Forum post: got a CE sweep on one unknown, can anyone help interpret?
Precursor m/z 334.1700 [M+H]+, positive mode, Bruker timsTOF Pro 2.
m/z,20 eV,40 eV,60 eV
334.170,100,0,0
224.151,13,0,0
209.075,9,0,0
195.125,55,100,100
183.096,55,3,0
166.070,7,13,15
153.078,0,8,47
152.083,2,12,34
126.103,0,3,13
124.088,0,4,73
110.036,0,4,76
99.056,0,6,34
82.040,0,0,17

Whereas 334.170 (C16H24N5OS+) is the most intense fragment under gentle conditions, 195.125 (C9H15N4O+) prevails under harsh ones.
Q: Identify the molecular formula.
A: C16H23N5OS
Q: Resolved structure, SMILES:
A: CCCn1cc(NC(=O)NCCN2CCc3sccc3C2)cn1
